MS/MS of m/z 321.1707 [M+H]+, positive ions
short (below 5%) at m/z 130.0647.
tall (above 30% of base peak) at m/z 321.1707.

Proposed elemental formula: C19H20N4O. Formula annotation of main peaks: 130.0647 C9H8N+. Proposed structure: O=C(Cn1ccc2ccccc21)NC1CCN(c2ccccn2)C1. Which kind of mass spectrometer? Orbitrap ID-X. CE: NCE 20%.
